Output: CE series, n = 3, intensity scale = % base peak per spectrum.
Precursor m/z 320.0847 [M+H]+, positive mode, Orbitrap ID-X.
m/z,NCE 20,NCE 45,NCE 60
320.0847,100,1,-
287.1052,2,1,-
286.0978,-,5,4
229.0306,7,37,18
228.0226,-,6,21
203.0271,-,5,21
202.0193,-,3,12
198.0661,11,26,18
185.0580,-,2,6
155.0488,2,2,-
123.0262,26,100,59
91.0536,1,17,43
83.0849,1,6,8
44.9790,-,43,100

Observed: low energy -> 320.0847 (C18H14N3OS+) base peak; high energy -> 44.9790 (CHS+) base peak.
FRAGMENTS	229.0306 C11H7N3OS+; 228.0226 C11H6N3OS+; 198.0661 C11H8N3O+; 123.0262 C7H7S+; 91.0536 C7H7+; 44.9790 CHS+
FORMULA	C18H13N3OS
SMILES	O=c1c2ccccc2nc2ccc(SCc3ccccc3)nn12
